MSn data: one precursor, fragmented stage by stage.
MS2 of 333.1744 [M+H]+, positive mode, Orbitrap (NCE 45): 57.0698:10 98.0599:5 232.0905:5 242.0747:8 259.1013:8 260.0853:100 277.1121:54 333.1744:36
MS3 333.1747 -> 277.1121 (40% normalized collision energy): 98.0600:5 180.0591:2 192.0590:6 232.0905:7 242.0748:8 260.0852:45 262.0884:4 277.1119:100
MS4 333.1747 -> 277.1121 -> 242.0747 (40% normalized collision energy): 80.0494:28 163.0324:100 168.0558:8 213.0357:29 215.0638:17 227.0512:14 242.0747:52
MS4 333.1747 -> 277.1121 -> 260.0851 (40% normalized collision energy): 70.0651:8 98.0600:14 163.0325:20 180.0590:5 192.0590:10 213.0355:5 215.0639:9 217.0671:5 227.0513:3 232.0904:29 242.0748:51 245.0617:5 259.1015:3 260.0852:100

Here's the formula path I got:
C17H25N4OS+ -(C4H8)-> C13H17N4OS+ -(H5NO)-> C13H12N3S+
C17H25N4OS+ -(C4H8)-> C13H17N4OS+ -(H3N)-> C13H14N3OS+
formula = C17H24N4OS
smiles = CCc1cc2c(N3CCC(C(=O)NC(C)(C)C)C3)ncnc2s1
name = N-tert-butyl-1-{6-ethylthieno[2,3-d]pyrimidin-4-yl}pyrrolidine-3-carboxamide
